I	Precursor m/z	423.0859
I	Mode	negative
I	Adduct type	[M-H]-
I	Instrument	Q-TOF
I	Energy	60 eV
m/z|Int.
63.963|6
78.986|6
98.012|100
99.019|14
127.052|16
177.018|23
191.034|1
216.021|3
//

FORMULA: C19H21FN2O4S2
RDBE: 10
SMILES: CCN(CC(=O)NC1CCS(=O)(=O)C1)C(=O)c1ccc(-c2ccc(F)cc2)s1
